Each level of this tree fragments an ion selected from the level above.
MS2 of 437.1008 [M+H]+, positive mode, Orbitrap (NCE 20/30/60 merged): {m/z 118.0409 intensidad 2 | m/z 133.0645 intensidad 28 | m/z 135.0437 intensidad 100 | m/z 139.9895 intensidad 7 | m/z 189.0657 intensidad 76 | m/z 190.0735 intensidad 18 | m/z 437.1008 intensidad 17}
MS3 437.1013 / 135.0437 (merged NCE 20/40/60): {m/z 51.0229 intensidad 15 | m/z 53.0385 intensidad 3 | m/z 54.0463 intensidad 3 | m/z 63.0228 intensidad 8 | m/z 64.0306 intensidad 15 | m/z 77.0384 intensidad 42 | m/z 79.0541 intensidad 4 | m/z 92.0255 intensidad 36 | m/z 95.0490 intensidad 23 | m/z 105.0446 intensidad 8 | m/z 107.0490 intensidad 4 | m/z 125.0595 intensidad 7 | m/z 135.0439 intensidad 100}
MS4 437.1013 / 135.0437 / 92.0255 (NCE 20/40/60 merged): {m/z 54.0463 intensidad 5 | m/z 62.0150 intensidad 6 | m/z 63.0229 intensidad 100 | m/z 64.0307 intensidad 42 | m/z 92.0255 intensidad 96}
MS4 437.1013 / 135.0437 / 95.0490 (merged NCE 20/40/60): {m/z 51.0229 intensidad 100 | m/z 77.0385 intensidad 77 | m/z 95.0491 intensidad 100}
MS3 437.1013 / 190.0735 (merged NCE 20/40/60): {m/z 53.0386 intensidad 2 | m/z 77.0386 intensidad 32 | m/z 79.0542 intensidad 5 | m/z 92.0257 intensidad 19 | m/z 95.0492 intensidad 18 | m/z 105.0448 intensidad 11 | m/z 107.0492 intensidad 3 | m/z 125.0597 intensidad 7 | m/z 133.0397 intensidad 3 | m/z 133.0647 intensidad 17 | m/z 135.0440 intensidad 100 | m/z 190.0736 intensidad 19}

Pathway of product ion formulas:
C22H18ClN4O4+, minus C14H11ClN4O2 gives C8H7O2+, minus C2H3O gives C6H4O+
C22H18ClN4O4+, minus C14H11ClN4O2 gives C8H7O2+, minus C2O gives C6H7O+
1. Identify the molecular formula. C22H17ClN4O4
2. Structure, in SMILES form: COc1ccc(-c2nnc(COc3ccc(NC(=O)c4cccnc4Cl)cc3)o2)cc1
3. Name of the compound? 2-CHLORO-N-(4-{[5-(4-METHOXYPHENYL)-1,3,4-OXADIAZOL-2-YL]METHOXY}PHENYL)PYRIDINE-3-CARBOXAMIDE
